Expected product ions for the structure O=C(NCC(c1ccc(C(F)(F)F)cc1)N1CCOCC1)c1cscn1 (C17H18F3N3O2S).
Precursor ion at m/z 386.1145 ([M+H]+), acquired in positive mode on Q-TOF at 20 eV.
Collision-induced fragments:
(111.9858 0.04) (299.0470 1.00)[C13H10F3N2OS+] (301.0447 0.06) (386.1154 0.52)[C17H19F3N3O2S+]
CCS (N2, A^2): 187.1
